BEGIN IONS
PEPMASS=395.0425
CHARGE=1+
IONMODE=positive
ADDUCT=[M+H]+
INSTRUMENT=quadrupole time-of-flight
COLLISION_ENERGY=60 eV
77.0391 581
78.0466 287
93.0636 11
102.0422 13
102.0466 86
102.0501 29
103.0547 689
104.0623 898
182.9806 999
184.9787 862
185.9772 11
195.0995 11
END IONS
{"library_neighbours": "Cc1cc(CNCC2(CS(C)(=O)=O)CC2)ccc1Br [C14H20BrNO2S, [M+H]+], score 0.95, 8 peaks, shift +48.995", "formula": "C17H19BrN2O2S", "fragments": "182.9806 C8H8Br+; 104.0623 C8H8+; 103.0547 C8H7+; 102.0466 C8H6+; 78.0466 C6H6+; 77.0391 C6H5+", "smiles": "Cc1ccc(CNc2cccc(S(=O)(=O)NC3CC3)c2)cc1Br"}
